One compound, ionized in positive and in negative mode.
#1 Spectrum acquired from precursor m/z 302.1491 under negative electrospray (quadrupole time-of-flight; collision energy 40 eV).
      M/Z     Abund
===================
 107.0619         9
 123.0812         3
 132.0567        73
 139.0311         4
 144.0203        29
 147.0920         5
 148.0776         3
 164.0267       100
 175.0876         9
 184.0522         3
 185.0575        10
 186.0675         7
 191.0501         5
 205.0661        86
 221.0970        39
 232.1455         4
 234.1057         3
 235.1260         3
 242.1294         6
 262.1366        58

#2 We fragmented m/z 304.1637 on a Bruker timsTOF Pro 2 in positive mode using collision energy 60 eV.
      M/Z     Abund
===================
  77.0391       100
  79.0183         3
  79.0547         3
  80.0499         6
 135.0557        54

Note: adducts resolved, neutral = 303.1564 from 302.1491 as [M-H]-, 303.1564 from 304.1637 as [M+H]+.
{"formula": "C14H20F3N3O", "fragments": "from the [M-H]- precursor, 262.1366 C14H17FN3O-, 221.0970 C11H12FN3O-, 205.0661 C10H8FN3O-, 175.0876 C10H11N2O-, 132.0567 C7H6N3-", "smiles": "CC(C)(C)CC(NC(=O)c1cc(C2CC2)[nH]n1)C(F)(F)F", "name": "5-cyclopropyl-N-(1,1,1-trifluoro-4,4-dimethylpentan-2-yl)-1H-pyrazole-3-carboxamide"}
